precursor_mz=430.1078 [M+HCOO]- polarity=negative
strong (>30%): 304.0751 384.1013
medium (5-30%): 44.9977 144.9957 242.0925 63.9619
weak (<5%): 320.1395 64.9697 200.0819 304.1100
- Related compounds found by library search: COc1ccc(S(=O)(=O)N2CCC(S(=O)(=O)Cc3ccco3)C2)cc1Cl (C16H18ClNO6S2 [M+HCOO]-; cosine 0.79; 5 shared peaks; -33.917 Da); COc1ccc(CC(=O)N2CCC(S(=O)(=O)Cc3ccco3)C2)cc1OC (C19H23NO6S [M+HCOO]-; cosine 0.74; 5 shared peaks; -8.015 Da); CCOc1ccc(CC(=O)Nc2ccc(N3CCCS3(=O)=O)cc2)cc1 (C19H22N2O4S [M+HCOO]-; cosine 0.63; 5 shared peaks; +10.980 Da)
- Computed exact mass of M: 385.1096
- Proposed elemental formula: C19H19N3O4S
- Which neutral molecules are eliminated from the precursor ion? CH2O2 (formic acid from the adduct) to 384.1013
- Candidate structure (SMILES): Cn1nc(-c2ccccc2)cc1C(=O)N1CC(S(=O)(=O)Cc2ccco2)C1
- MS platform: Orbitrap ID-X
- Energy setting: NCE 15%
